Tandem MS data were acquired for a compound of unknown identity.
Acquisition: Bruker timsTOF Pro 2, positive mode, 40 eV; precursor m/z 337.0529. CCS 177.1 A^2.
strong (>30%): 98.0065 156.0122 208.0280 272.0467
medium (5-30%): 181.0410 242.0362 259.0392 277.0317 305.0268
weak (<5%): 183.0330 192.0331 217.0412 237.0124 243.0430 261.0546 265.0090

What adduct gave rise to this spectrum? [M+H]+
Which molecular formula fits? C14H13ClN4O2S
Compound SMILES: n1(C)c(NC(=O)c2csc(COC)n2)nc2cc(Cl)ccc21
